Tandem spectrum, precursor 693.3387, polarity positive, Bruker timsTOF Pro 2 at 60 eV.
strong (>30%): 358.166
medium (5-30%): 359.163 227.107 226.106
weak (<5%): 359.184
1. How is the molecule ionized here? [2M+Na]+
2. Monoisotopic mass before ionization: 335.1746
3. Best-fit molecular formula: C19H21N5O
4. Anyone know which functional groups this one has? amide; benzene ring; pyrazole; pyrimidine
5. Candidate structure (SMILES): Cc1ccc(CC(=O)Nc2cc(C)nn2-c2nc(C)cc(C)n2)cc1
6. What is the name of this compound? N-[1-(4,6-dimethylpyrimidin-2-yl)-3-methyl-1H-pyrazol-5-yl]-2-(4-methylphenyl)acetamide
